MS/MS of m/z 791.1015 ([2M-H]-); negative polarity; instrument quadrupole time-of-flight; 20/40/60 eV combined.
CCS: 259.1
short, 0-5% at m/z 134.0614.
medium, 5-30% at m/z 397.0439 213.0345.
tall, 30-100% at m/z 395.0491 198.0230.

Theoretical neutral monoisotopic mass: 396.0547
Neutral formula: C17H17ClN2O5S
Annotate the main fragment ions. 198.0230 C8H8NO3S-; 134.0614 C8H8NO-
Q: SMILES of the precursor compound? CC(=O)Nc1ccc(S(=O)(=O)NC(Cc2ccc(Cl)cc2)C(=O)O)cc1
